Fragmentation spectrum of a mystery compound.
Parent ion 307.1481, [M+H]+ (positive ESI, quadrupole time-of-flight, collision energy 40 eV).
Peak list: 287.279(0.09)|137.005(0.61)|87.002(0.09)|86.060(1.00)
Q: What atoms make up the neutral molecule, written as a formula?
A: C16H22N2O2S
Q: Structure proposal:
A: CC(C)=CCSc1ccccc1C(=O)NCCCC(N)=O
Q: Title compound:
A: 4-({2-[(3-methylbut-2-en-1-yl)sulfanyl]phenyl}formamido)butanamide
